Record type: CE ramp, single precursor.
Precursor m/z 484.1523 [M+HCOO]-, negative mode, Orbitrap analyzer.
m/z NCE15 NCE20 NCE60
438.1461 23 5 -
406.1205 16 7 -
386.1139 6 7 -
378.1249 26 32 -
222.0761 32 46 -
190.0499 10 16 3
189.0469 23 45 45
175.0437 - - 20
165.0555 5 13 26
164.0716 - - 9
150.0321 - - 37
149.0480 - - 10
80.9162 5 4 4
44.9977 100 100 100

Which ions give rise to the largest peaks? 438.1461 C23H21FN3O5-, 406.1205 C22H17FN3O4-, 222.0761 C11H12NO4-, 189.0469 C10H6FN2O-, 165.0555 C9H9O3-, 149.0480 C8H7NO2-. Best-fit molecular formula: C23H22FN3O5. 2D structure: COc1cc(C(C)=O)ccc1OCC(=O)NCCn1nc(-c2ccc(F)cc2)ccc1=O.
